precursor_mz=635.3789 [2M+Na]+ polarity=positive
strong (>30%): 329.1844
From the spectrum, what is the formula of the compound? C17H26N2O3. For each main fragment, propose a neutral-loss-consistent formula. 329.1844 C17H26N2NaO3+. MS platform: Bruker timsTOF Pro 2. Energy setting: 40 eV. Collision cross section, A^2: 254.2.
